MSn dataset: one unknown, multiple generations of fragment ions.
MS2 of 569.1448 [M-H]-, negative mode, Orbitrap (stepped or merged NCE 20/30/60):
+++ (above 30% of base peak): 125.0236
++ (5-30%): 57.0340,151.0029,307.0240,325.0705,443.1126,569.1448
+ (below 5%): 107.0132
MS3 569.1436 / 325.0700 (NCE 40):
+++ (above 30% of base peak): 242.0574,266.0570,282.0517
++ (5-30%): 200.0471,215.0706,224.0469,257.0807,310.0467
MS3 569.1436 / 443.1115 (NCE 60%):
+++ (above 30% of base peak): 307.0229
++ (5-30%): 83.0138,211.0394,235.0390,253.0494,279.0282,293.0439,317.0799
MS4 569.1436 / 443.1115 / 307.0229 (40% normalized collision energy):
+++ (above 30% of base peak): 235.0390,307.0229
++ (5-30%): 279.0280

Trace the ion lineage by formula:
C32H25O10-, minus C14H12O4 gives C18H13O6-
C32H25O10-, minus C6H6O3 gives C26H19O7-, minus C9H12O gives C17H7O6-
Formula	C32H26O10
Smiles	COc1ccc(C2Oc3cc(O)cc(O)c3C(=O)C2C2C(=O)c3c(O)cc(O)cc3OC2c2ccc(OC)cc2)cc1
Name	(-)-CHAMAEJASMENIN B
